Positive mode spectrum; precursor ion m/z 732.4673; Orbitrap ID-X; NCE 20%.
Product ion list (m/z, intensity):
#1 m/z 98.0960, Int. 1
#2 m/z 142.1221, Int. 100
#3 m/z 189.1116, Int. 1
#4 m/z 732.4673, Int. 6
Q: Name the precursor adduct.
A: [M+H]+
Q: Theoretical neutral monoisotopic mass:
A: 731.4608
Q: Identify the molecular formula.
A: C41H65NO10
Q: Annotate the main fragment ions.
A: 142.1221 C8H16NO+
Q: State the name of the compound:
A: Spinosyn A
Q: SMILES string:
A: CCC1CCCC(OC2CCC(N(C)C)C(C)O2)C(C)C(=O)C2=CC3C(C=CC4CC(OC5OC(C)C(OC)C(OC)C5OC)CC43)C2CC(=O)O1
